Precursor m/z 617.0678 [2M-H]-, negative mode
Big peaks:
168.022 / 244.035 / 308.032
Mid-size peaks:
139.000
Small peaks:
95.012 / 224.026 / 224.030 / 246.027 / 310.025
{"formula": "C12H11ClF3NO3", "fragments": "168.022 C8H7ClNO-", "smiles": "Cc1ccc(C(=O)NC(CC(=O)O)C(F)(F)F)cc1Cl", "instrument": "Bruker timsTOF Pro 2", "collision_energy": "40 eV", "ccs": "216.2"}
